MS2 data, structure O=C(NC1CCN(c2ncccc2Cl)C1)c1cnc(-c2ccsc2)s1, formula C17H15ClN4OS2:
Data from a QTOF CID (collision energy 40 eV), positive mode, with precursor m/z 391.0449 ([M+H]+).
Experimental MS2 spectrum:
above 30% of base peak at m/z 165.979 [C7H4NS2+] / 193.973 [C8H4NOS2+].
5-30% at m/z 141.022 [C6H6ClN2+] / 181.053.
below 5% at m/z 111.996 [C5H3ClN+] / 129.022 [C5H6ClN2+] / 153.022 [C7H6ClN2+] / 167.995 [C7H6NS2+] / 251.030 [C11H11N2OS2+].
CCS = 191.9
